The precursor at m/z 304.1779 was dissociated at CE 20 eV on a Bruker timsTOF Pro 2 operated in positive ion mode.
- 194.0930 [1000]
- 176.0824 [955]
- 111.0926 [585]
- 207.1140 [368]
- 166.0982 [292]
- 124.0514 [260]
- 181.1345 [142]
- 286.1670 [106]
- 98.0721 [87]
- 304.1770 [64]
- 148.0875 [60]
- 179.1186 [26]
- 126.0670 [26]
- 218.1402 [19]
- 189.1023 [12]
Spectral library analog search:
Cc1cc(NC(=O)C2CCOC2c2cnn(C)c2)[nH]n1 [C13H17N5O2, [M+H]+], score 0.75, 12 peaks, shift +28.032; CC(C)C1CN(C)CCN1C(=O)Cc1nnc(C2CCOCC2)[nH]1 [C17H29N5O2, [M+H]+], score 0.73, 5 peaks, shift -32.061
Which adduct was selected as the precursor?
[M+H]+
So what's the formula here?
C15H21N5O2
Elemental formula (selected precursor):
C15H22N5O2+
Major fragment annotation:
194.0930 C9H12N3O2+; 176.0824 C9H10N3O+; 111.0926 C6H11N2+
Which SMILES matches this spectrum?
Cc1cc(NC(=O)C2CCOC2c2c(C)nn(C)c2C)[nH]n1
